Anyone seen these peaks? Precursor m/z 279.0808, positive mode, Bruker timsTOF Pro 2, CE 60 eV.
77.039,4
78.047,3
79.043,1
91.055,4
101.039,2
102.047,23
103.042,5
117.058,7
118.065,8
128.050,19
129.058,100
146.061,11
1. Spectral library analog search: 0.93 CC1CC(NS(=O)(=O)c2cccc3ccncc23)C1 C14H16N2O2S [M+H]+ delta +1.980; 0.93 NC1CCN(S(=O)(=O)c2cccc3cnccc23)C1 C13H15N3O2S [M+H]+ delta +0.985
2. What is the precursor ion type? [M+H]+
3. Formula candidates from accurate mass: C13H11F5O (+1.9 ppm), C11H8F2N6O (+2.7 ppm), C13H14N2O3S (+3.6 ppm), C11H16F2N2S2 (+4.4 ppm), C10H18N2O3S2 (-8.5 ppm); 44 CHNOPSFCl formulas within 10 ppm
4. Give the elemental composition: C13H14N2O3S
5. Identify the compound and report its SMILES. c12ccncc1cccc2S(=O)(=O)N1CCOCC1
